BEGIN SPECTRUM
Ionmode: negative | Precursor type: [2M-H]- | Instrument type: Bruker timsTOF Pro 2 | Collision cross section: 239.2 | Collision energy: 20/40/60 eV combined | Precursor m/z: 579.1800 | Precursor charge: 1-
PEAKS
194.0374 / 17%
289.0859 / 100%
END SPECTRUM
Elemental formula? C14H15ClN4O
Resolved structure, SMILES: Cc1nc(CNC(=O)C2CC2c2ccc(Cl)cc2)n[nH]1
